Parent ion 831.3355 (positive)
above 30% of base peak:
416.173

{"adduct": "[2M+H]+", "formula": "C23H21N5O3", "fragments": "416.173 C23H22N5O3+", "instrument": "Bruker timsTOF Pro 2", "collision_energy": "20 eV", "ccs": "268.5"}
